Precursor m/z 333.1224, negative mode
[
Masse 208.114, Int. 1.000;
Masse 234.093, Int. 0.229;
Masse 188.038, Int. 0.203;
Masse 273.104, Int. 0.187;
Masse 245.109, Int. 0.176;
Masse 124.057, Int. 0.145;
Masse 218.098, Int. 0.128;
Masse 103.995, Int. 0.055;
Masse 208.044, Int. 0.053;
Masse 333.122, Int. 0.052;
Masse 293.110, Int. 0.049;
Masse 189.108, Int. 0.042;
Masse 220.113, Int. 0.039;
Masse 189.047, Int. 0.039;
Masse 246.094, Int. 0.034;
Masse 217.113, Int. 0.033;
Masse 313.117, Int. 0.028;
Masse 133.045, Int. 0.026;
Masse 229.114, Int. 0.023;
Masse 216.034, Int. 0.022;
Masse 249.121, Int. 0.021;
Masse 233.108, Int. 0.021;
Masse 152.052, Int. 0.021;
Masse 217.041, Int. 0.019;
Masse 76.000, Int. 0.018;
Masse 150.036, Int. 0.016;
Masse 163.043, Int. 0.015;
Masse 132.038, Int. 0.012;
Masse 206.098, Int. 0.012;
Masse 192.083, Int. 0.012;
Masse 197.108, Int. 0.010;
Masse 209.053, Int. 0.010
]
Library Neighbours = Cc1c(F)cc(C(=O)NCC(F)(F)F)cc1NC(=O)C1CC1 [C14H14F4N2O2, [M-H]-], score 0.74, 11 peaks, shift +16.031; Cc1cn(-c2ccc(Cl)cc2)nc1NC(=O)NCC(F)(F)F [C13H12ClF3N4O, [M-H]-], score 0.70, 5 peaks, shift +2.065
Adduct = [M-H]-
Neutral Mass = 334.1304
Formula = C15H18F4N2O2
Groups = amide; benzene ring; trifluoromethyl; aryl fluoride
Smiles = Cc1c(F)cc(C(=O)NCC(F)(F)F)cc1NC(=O)C(C)(C)C
Instrument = Bruker timsTOF Pro 2
Collision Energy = 40 eV
Ccs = 173.4
